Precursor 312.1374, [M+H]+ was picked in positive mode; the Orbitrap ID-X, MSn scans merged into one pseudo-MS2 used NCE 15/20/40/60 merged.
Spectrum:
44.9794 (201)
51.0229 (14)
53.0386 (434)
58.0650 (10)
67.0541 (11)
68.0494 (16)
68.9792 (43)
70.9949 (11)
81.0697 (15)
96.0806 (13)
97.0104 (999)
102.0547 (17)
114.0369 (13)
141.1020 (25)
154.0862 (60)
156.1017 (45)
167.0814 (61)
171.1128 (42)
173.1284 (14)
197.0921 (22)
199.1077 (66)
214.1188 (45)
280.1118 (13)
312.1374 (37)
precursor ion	C14H22N3O3S+
formula	C14H21N3O3S
groups	methoxy; urea; carbamate; piperidine; thiophene
smiles	COC(=O)N1CCC(CNC(=O)NCc2cccs2)CC1
